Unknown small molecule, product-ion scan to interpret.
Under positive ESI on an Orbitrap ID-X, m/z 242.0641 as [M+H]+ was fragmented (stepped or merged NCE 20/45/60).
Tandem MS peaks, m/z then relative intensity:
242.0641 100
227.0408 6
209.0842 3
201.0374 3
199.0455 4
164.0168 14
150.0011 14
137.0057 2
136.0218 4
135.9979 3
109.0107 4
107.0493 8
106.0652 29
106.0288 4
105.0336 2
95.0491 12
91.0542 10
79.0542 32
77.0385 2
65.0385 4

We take [M+H]+, so the intact neutral weighs 242.0641 - 1.0073 = 241.0568 Da.
Searched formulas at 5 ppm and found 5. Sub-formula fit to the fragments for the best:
C6H13ClFN5S +1.7 ppm, 74%
C11H12FNO2S -1.9 ppm, 94%
C14H11NOS +2.9 ppm, 100%
C14H11NOS (+2.9 ppm, RDBE 10) gives the best fit to the product ions.
Product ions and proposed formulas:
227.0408 C13H9NOS+, loss of a methyl radical (CH3)
199.0455 C12H9NS+, loss of C2H3O
150.0011 C7H4NOS+, loss of C7H8
91.0542 C7H7+, loss of C7H5NOS
79.0542 C6H7+, loss of C8H5NOS
Parts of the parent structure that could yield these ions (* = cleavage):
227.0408 *c1ccc(-n2sc3ccccc3c2=O)cc1
150.0011 *n1sc2ccccc2c1=O
91.0542 *c1ccc(C)cc1
79.0542 *c1ccc(*)cc1
Everything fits PBIT, C14H11NOS, SMILES Cc1ccc(-n2sc3ccccc3c2=O)cc1.
